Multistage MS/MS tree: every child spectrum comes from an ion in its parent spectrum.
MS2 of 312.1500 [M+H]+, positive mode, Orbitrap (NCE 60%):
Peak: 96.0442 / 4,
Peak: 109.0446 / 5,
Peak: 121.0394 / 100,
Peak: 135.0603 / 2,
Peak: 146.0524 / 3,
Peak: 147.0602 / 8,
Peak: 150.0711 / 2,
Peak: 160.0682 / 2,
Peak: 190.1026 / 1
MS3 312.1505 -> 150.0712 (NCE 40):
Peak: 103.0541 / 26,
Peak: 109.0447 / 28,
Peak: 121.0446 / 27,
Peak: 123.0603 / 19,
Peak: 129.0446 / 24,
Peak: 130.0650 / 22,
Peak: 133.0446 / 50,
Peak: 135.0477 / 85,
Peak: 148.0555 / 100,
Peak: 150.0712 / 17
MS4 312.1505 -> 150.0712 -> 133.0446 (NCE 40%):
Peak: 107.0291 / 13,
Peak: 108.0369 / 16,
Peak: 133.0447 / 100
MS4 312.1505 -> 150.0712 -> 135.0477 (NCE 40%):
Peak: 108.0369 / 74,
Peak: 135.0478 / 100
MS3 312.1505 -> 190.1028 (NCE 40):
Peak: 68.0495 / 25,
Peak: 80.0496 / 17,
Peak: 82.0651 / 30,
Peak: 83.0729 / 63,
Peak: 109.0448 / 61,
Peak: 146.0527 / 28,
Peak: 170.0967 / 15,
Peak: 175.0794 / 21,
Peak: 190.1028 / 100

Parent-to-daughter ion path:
C18H19FN3O+ -(C6H6N2O)-> C12H13FN+
Identify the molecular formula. C18H18FN3O. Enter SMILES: O=C(Nc1ccncc1)N1CCC(=Cc2ccccc2F)CC1.
